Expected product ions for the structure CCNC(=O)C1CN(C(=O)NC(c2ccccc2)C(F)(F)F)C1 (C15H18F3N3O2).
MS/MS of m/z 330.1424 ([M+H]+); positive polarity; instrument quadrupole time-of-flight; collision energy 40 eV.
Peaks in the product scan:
medium (5-30%): 82.065, 84.044, 109.045, 129.103
large (30-100%): 72.045, 100.076, 155.082, 159.042
Collision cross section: 174.6
